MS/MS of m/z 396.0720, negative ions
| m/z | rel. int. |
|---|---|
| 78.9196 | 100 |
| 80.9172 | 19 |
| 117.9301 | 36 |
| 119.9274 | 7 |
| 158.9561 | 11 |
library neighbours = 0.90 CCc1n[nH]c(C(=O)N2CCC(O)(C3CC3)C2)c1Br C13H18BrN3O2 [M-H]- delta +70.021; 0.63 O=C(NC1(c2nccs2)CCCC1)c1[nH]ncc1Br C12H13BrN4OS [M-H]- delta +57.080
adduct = [M-H]-
neutral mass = 397.0790
formula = C20H20BrN3O
precursor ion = C20H19BrN3O-
fragments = 158.9561 C4H4BrN2-, 78.9196 Br-
diagnostic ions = 78.9196 = bromide
smiles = Cc1n[nH]c(C(=O)N2CCCC2Cc2cccc3ccccc23)c1Br
instrument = Bruker timsTOF Pro 2
collision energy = 60 eV
ccs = 187.1
